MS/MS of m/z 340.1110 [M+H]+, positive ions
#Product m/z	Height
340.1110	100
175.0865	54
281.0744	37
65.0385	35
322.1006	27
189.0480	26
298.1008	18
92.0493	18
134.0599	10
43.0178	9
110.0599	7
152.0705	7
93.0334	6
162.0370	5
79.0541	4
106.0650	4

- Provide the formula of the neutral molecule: C18H17N3O2S
- In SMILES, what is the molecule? CC(=O)Nc1cccc(Oc2nc(C)nc3sc4c(c23)CCC4)c1
- Instrument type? Orbitrap ID-X, MSn scans merged into one pseudo-MS2
- Energy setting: NCE 20/40/45/60 merged
